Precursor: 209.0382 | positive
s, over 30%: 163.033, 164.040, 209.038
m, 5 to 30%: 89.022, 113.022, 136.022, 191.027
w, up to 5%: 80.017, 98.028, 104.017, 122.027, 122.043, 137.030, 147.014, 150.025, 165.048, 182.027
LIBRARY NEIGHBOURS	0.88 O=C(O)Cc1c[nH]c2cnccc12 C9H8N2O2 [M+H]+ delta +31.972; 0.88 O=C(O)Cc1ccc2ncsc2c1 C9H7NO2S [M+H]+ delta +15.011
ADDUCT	[M+H]+
NEUTRAL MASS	208.0306
CANDIDATE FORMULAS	C7H2F2N6 (+0.1 ppm), C9H8N2O2S (+1.3 ppm), C7H10FO4P (+4.1 ppm); 6 CHNOPSFCl formulas within 5 ppm
FORMULA	C9H8N2O2S
NEUTRAL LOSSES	H2O (water) to 191.027, CO2 (carbon dioxide) to 165.048, CH2O2 (formic acid (or H2O + CO)) to 163.033
SMILES	c12cc(CC(=O)O)ccc1nc(N)s2
INSTRUMENT	Orbitrap ID-X
COLLISION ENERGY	45% (normalized)
